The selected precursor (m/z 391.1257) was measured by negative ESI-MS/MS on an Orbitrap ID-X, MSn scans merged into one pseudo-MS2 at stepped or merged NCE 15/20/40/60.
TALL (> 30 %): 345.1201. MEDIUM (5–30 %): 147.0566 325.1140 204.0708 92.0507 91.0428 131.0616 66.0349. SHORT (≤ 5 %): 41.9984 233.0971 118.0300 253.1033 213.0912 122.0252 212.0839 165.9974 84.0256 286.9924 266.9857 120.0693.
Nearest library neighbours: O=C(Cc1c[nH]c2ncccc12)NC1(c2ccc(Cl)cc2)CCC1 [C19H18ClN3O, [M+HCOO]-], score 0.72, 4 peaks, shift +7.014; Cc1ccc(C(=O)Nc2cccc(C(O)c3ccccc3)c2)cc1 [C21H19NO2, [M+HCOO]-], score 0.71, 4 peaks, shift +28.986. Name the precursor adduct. [M+HCOO]-. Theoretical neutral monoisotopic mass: 346.1275. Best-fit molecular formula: C14H20F2N4O2S. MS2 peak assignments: 345.1201 C14H19F2N4O2S-, 325.1140 C14H18FN4O2S-, 147.0566 C8H7N2O-, 131.0616 C8H7N2-, 118.0300 C7H4NO-, 92.0507 C6H6N-, 66.0349 C4H4N-, 41.9984 CNO-. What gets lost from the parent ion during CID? CH2O2 (formic acid from the adduct) to 345.1201. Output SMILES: CN=S(=O)(c1ccc(NC(=O)N2CCC(F)(F)C2)cc1)N(C)C.
